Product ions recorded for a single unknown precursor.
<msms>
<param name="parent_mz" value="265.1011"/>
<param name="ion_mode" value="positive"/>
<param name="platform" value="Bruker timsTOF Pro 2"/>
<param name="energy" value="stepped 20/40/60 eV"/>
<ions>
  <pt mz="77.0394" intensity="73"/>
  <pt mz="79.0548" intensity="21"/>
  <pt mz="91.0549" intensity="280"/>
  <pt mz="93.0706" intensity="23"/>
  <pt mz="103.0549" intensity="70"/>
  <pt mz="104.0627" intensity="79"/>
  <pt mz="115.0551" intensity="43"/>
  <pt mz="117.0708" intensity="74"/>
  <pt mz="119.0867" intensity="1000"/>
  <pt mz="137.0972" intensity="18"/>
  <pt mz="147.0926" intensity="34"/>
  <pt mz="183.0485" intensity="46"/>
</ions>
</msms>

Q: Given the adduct [M+H]+, what is the neutral mass? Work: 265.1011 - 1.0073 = 264.0938 Da.
Of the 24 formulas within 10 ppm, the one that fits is C13H16N2O2S (+2.2 ppm, RDBE 7).
Annotated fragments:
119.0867 C9H11+, loss of C4H6N2O2S
117.0708 C9H9+, loss of C4H8N2O2S
104.0627 C8H8+, loss of C5H9N2O2S
103.0549 C8H7+, loss of C5H10N2O2S
77.0394 C6H5+, loss of C7H12N2O2S; phenyl
Solution: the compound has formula C13H16N2O2S and SMILES Cc1ccn(S(=O)(=O)c2c(C)cc(C)cc2C)n1.
